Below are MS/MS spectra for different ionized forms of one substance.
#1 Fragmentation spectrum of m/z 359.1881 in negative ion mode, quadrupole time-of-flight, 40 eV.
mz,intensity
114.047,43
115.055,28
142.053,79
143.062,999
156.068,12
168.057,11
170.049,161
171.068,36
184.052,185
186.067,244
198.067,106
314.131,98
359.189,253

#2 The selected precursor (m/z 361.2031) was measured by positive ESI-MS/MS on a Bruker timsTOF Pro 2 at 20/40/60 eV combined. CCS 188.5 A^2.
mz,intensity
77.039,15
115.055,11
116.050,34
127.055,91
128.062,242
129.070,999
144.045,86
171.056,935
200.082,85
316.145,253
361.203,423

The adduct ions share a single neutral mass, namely 360.1954 from 359.1881 as [M-H]-; 360.1958 from 361.2031 as [M+H]+.
formula: C22H24N4O
fragments: from the [M+H]+ precursor, 316.145 C20H18N3O+, 171.056 C10H7N2O+, 129.070 C10H9+, 128.062 C10H8+, 127.055 C10H7+
smiles: CN(C)C1(CNC(=O)c2c[nH]nc2-c2ccccc2)Cc2ccccc2C1
